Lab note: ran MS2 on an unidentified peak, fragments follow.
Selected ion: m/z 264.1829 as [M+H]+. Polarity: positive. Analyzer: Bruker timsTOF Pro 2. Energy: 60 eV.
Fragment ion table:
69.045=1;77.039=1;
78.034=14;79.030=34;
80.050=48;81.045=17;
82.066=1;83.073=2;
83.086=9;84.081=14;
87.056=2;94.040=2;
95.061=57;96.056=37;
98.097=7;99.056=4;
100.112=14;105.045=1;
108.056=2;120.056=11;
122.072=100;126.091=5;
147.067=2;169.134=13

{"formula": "C13H21N5O", "smiles": "CC1CCCN(C(=O)NCCNc2ncccn2)C1"}
